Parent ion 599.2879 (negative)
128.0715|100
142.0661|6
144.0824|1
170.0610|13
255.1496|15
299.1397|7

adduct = [2M-H]-
formula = C17H20N2O3
smiles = c1cc(C)c2[nH]cc(CC(=O)N3CCCC(C(=O)O)C3)c2c1
instrument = Bruker timsTOF Pro 2
collision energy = 60 eV
ccs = 234.3
